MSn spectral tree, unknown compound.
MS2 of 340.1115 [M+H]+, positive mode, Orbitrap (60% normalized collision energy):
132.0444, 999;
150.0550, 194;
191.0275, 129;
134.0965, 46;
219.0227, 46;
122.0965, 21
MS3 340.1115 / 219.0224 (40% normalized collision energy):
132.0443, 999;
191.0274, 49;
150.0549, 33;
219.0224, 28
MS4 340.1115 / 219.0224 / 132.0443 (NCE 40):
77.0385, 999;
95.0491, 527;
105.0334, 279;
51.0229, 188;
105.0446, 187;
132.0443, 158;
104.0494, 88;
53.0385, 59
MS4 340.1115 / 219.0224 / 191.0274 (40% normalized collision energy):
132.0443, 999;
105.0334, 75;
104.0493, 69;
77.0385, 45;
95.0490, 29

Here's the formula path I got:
C18H18N3O2S+, minus C8H11N gives C10H7N2O2S+, minus C2HNOS gives C8H6NO+
C18H18N3O2S+, minus C8H11N gives C10H7N2O2S+, minus CO gives C9H7N2OS+
Formula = C18H17N3O2S
Smiles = Cc1cccc(C)c1NC(=O)CSc1nc(=O)c2ccccc2[nH]1
